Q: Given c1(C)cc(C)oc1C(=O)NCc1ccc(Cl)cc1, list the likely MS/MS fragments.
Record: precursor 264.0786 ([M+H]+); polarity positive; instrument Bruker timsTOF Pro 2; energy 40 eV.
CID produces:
89.0390:6 99.0001:4 123.0443:6 125.0157:100
Ion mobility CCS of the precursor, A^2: 162.5
